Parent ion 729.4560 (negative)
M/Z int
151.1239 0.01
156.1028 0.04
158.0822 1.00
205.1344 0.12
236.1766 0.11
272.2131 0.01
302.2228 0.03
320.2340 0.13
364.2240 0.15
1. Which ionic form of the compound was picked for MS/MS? [2M-H]-
2. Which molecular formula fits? C19H31N3O4
3. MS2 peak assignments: 364.2240 C19H30N3O4-; 320.2340 C18H30N3O2-; 236.1766 C13H22N3O-; 205.1344 C12H17N2O-; 158.0822 C7H12NO3-; 156.1028 C8H14NO2-
4. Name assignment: 2-{3-[3,5-dimethyl-1-(2-methylpropyl)-1H-pyrazol-4-yl]-N-(oxan-4-yl)propanamido}acetic acid
5. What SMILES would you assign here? Cc1nn(CC(C)C)c(C)c1CCC(=O)N(CC(=O)O)C1CCOCC1
6. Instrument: Bruker timsTOF Pro 2
7. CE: 60 eV
8. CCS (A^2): 273.6
